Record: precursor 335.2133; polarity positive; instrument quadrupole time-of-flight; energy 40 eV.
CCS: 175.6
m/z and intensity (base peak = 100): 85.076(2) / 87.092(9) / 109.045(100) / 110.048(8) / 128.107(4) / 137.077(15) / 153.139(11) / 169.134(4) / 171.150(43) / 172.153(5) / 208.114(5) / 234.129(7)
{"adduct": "[M+H]+", "neutral_mass": "334.2057", "candidate_formulas": "C19H27FN2O2 (+1.1 ppm), C16H28F2N2O3 (-2.3 ppm), C14H28ClFN6 (+3.7 ppm), C14H30N4O3S (+6.5 ppm), C17H26F4N2 (+8.4 ppm); 19 CHNOPSFCl formulas within 10 ppm", "formula": "C19H27FN2O2", "precursor_ion": "C19H28FN2O2+", "smiles": "CC(Cc1cccc(F)c1)C(=O)N1CCN(C2CCCC2O)CC1"}
